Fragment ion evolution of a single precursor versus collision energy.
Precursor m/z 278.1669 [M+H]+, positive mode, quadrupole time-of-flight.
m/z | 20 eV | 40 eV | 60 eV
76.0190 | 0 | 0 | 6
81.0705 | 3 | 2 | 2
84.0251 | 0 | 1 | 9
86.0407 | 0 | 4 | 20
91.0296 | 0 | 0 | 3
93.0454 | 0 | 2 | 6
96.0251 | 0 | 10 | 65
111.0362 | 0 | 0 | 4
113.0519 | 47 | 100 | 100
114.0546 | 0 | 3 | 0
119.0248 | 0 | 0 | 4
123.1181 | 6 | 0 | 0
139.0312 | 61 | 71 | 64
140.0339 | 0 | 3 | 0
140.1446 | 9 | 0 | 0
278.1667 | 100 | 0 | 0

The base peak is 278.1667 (C15H21FN3O+) when the collision energy is low and 113.0519 (C5H6FN2+) when it is high.
1. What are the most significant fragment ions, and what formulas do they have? 139.0312 C6H4FN2O+, 113.0519 C5H6FN2+, 96.0251 C5H3FN+
2. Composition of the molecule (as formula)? C15H20FN3O
3. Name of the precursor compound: rac-1-[(1R,3S)-3-cyclopropylcyclohexyl]-3-(5-fluoropyridin-3-yl)urea
4. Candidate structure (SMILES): O=C(Nc1cncc(F)c1)NC1CCCC(C2CC2)C1
